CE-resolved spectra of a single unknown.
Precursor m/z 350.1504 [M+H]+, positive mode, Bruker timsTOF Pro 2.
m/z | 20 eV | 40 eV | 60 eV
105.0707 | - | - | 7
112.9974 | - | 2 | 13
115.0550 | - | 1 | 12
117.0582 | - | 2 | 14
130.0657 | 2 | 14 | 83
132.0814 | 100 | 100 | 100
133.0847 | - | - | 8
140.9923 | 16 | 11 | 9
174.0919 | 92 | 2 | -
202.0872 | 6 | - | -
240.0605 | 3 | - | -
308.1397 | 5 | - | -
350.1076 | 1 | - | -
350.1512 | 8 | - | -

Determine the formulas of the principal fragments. 174.0919 C11H12NO+; 132.0814 C9H10N+; 130.0657 C9H8N+; 117.0582 C8H7N+; 115.0550 C9H7+. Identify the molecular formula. C20H19N3O3. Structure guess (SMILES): COc1cccc(-c2noc(C3Cc4ccccc4CN3C(C)=O)n2)c1.
